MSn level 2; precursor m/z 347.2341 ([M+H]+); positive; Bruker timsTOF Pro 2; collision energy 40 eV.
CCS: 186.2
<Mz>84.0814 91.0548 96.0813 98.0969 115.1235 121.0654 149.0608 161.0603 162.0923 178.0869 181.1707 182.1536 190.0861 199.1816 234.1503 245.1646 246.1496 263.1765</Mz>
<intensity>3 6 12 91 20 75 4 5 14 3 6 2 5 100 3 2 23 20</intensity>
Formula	C20H30N2O3
Groups	amide; methoxy; benzene ring; piperidine
Smiles	COc1cccc(CC(=O)N2CCCC(CNC(=O)C(C)(C)C)C2)c1
Name	N-({1-[2-(3-methoxyphenyl)acetyl]piperidin-3-yl}methyl)-2,2-dimethylpropanamide
